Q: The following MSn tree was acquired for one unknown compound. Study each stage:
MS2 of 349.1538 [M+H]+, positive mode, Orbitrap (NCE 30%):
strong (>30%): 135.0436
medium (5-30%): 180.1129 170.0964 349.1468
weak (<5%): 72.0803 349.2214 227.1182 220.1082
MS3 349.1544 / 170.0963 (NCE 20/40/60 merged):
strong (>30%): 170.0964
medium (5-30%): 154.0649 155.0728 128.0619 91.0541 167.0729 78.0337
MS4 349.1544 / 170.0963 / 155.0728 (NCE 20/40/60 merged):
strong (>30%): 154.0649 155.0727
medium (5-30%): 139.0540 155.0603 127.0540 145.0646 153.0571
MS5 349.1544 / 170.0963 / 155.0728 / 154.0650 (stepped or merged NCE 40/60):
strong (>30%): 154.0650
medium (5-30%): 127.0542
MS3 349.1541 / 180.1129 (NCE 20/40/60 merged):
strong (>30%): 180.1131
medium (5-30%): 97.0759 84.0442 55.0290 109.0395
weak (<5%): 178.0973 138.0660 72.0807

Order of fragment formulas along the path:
C21H21N2O3+, minus C9H9NO3 gives C12H12N+, minus CH3 gives C11H9N+, minus H gives C11H8N+
formula: C21H20N2O3
smiles: Cc1ccc(-n2cccc2CC(=O)NCc2ccc3c(c2)OCO3)cc1
name: N-[(2H-1,3-BENZODIOXOL-5-YL)METHYL]-2-[1-(4-METHYLPHENYL)-1H-PYRROL-2-YL]ACETAMIDE
